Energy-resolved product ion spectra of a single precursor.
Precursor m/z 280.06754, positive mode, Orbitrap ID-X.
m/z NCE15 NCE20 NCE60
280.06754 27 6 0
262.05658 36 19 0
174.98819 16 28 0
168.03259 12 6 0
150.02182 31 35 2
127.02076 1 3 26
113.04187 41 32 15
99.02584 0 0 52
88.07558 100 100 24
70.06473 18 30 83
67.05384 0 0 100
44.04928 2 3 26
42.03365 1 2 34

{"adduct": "[M+H]+", "fragments": "262.05658 C10H16NO3S2+; 174.98819 C6H7O2S2+; 168.03259 C4H10NO4S+; 150.02182 C4H8NO3S+; 113.04187 C6H9S+; 99.02584 C5H7S+; 88.07558 C4H10NO+; 70.06473 C4H8N+", "formula": "C10H17NO4S2", "smiles": "Cc1cc(S(=O)(=O)N(CCO)CCO)sc1C"}
